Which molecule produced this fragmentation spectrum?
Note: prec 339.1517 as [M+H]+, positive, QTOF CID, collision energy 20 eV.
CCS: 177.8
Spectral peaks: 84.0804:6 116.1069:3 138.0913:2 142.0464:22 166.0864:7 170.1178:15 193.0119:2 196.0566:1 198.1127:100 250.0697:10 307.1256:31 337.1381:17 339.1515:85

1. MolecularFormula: C17H20F2N2O3
2. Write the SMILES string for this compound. COC1CCN(C(=O)C2CC(=O)N(c3ccc(F)cc3F)C2)CC1
